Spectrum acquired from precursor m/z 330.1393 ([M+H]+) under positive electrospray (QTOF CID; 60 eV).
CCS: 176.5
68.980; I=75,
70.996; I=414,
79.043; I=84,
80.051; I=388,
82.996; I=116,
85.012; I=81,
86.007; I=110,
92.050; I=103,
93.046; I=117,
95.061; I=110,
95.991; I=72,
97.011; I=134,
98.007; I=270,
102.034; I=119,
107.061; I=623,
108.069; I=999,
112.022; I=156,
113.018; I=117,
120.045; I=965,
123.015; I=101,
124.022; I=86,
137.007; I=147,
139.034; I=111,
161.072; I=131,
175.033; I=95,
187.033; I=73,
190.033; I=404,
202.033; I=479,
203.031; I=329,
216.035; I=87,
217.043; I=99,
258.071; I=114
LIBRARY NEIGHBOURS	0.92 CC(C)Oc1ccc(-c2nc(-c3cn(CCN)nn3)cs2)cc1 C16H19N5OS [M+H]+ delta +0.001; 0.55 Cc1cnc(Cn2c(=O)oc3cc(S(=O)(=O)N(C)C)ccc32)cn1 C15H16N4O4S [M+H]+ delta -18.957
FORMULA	C16H19N5OS
PRECURSOR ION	C16H20N5OS+
GROUPS	primary amine, benzene ring, thiazole
SMILES	CCCOc1ccccc1-c1nc(-c2cn(CCN)nn2)cs1
NAME	2-{4-[2-(2-propoxyphenyl)-1,3-thiazol-4-yl]-1H-1,2,3-triazol-1-yl}ethan-1-amine
